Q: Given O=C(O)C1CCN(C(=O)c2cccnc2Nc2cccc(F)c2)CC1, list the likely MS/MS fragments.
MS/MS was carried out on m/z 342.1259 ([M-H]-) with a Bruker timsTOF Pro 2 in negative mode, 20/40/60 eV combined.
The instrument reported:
mz,intensity,formula
342.1256,999,C18H17FN3O3-
187.0675,547,C11H8FN2-
298.1359,377,C17H17FN3O-
185.0516,157,C11H6FN2-
167.0611,24,C11H7N2-
213.0502,20,
